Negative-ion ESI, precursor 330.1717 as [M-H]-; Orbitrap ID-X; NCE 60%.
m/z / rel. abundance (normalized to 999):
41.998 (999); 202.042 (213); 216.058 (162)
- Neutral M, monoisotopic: 331.1784
- What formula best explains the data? C19H25NO4
- Which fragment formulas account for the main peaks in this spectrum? 41.998 CNO-
- Fingerprint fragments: 41.998 = cyanate
- Report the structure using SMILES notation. N(C(=O)c1ccccc1C(C)C)C1CCOC2(C1)CC(C(=O)O)C2
